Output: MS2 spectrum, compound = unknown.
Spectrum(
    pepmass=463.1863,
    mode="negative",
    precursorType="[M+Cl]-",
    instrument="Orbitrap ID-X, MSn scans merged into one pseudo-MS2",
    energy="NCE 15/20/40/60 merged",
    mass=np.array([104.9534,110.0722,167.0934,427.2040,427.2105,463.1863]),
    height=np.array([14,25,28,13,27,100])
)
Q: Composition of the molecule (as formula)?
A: C21H28N6O4
Q: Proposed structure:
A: CNC(=O)Cn1nc(NC(=O)NC(C)c2ccc(OCC(=O)NC3CC3)cc2)cc1C
